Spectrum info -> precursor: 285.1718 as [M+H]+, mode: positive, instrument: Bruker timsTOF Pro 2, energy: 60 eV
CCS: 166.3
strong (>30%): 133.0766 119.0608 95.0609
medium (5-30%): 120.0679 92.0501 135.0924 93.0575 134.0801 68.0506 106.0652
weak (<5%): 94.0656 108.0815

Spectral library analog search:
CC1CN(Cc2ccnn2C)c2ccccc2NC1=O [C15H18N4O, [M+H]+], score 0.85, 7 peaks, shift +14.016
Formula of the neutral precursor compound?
C16H20N4O
Major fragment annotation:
133.0766 C8H9N2+, 119.0608 C7H7N2+, 95.0609 C5H7N2+
Write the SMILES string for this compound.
Cc1c[nH]nc1CN1CC(C)C(=O)N(C)c2ccccc21
